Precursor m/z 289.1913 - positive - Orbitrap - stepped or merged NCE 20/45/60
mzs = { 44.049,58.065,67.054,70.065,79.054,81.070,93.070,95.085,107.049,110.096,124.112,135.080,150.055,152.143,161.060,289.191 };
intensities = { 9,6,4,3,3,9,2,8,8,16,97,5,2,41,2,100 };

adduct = [M+H]+
neutral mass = 288.1838
formula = C17H24N2O2
diagnostic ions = 70.065 = pyrrolinium (proline/pyrrolidine immonium)
rdbe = 7
smiles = NC(=O)c1ccc(OCCCN2CC3CCCC3C2)cc1
